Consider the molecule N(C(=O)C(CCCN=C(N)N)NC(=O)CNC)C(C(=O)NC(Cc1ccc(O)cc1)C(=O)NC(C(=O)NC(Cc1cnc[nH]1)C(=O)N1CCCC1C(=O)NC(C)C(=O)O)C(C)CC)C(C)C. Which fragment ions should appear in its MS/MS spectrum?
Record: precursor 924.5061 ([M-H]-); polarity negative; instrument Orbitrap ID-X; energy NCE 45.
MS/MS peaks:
{"MZ": [185.0929,282.1929,300.2032,342.2260,88.0400,233.1037,243.1572,232.1086,357.2251,201.1356,324.2145,399.2475],
 "y": [100,23,20,20,20,18,16,15,13,13,13,12]}
